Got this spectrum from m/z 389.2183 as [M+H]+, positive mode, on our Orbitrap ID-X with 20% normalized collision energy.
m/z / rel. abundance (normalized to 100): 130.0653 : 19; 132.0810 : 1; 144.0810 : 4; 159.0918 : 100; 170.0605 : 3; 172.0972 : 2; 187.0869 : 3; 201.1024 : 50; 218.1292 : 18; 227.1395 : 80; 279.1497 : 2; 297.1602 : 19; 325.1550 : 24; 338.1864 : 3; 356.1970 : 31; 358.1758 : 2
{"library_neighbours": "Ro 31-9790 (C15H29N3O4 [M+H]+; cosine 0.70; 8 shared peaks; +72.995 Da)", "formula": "C20H28N4O4", "class": "Carboxylic acids and derivatives / Amino acids, peptides, and analogues", "groups": "amide; benzene ring; indole", "smiles": "C(C)(C)CC(CC(=O)NO)C(=O)NC(Cc1c[nH]c2ccccc12)C(=O)NC", "name": "Ilomastat"}
